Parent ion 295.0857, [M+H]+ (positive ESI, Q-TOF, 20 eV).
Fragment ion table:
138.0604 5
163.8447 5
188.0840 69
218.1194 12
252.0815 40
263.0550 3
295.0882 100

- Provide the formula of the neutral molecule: C12H14N4O3S
- Suggested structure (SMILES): O=S1(=O)CCN(c2noc(-c3ccccc3)n2)CCN1
